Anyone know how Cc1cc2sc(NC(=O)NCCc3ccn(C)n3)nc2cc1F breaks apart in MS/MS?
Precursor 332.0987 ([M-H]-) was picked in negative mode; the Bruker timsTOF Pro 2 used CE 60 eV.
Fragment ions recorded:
134.0065	23	C7H4NS-
134.0132	4
149.0511	6
154.0130	100	C7H5FNS-
166.0017	3	C7H3FN2S-
181.0252	34	C8H6FN2S-
Ion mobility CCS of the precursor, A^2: 184.2
